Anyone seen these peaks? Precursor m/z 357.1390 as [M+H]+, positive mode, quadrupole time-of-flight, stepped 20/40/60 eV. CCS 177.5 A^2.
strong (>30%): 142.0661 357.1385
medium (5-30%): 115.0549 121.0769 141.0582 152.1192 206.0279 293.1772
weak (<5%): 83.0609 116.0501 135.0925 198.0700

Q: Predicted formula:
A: C18H20N4O2S
Q: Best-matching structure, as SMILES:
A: O=S(=O)(Cc1cccc2cccnc12)NCC1CCn2ccnc2C1
